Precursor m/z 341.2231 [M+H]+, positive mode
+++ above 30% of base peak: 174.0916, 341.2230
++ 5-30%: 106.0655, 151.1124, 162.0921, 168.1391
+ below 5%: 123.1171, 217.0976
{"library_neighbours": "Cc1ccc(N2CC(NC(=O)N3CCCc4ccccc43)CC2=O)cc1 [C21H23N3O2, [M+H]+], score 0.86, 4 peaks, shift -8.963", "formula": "C21H28N2O2", "precursor_ion": "C21H29N2O2+", "groups": "amide; benzene ring", "smiles": "CC(C)=CC1C(C(=O)NCc2ccc(NC(=O)C3CC3)cc2)C1(C)C", "name": "N-[(4-cyclopropaneamidophenyl)methyl]-2,2-dimethyl-3-(2-methylprop-1-en-1-yl)cyclopropane-1-carboxamide", "instrument": "Bruker timsTOF Pro 2", "collision_energy": "20 eV", "ccs": "195.0"}
